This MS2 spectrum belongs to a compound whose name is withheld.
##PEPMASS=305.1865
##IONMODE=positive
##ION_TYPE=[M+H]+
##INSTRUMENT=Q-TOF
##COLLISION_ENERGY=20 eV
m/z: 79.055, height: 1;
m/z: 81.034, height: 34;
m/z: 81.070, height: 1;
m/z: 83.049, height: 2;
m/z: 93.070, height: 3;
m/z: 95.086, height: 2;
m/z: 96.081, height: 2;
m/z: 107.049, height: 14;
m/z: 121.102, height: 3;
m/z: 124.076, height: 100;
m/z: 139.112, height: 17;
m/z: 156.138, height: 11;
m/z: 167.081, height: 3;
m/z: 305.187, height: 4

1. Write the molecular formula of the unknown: C17H24N2O3
2. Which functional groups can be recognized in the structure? urea, furan
3. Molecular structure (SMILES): O=C(NC1CC1c1ccco1)NC1CCOCC12CCCC2
4. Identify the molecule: rac-3-[(1R,2R)-2-(furan-2-yl)cyclopropyl]-1-{7-oxaspiro[4.5]decan-10-yl}urea
